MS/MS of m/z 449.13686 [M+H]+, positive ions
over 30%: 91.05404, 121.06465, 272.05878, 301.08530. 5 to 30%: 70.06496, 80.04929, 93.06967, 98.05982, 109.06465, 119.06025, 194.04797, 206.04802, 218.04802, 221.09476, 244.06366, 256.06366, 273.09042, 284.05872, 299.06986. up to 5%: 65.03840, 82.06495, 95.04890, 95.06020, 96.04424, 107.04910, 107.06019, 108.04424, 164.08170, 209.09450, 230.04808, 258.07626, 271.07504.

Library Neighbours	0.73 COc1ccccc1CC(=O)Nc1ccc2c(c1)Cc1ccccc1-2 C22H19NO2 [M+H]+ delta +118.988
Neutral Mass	448.1302
Candidate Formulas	C24H21ClN4O3 (-1.4 ppm), C23H18F2N6S (+3.1 ppm), C18H25FN2O8S (-4.4 ppm); 148 CHNOPSFCl formulas within 5 ppm
Formula	C24H21ClN4O3
Diagnostic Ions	91.05404 = benzyl/tropylium
Rdbe	16
Smiles	COc1ccccc1CC(=O)N1CCc2c(nc3cc(-c4ccccc4Cl)[nH]n3c2=O)C1
Instrument	Orbitrap ID-X
Collision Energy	60% (normalized)
